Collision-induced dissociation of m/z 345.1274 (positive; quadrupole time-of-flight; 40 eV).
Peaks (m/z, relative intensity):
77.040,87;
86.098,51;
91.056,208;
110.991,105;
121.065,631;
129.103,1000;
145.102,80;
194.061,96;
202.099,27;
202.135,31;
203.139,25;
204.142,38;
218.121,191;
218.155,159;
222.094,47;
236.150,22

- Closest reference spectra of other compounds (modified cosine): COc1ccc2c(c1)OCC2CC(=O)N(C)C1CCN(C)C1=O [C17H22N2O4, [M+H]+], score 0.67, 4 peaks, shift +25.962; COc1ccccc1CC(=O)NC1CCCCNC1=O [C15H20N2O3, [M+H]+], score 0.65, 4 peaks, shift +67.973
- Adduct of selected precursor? [M+H]+
- Predicted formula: C18H20N2O3S
- What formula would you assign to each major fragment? 121.065 C8H9O+, 110.991 C5H3OS+, 77.040 C6H5+
- Elucidated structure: CC(NC(=O)c1cccs1)c1ccc(OCC(=O)NC2CC2)cc1
